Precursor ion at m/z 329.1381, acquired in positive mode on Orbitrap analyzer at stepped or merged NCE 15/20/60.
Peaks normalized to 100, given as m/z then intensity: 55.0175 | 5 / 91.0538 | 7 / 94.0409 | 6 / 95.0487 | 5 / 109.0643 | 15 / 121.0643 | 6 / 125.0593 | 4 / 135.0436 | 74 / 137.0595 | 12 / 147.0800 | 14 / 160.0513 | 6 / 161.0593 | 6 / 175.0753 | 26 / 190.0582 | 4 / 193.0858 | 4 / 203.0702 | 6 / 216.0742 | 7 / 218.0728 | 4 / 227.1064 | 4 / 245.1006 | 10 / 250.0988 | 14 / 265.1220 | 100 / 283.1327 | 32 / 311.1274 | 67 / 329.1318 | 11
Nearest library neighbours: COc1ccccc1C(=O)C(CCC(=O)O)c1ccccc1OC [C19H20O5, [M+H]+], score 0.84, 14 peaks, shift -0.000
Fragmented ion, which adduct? [M+H]+
Determine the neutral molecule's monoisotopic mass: 328.1311
Elemental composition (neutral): C19H20O5
Annotate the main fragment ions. 311.1274 C19H19O4+, 283.1327 C18H19O3+, 265.1220 C18H17O2+, 250.0988 C17H14O2+, 175.0753 C11H11O2+, 147.0800 C10H11O+, 135.0436 C8H7O2+, 109.0643 C7H9O+
Which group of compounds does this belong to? Phenylpropanoids and polyketides / Stilbenes
Please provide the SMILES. COc1ccc(C(=O)C(CCC(=O)O)c2ccc(OC)cc2)cc1
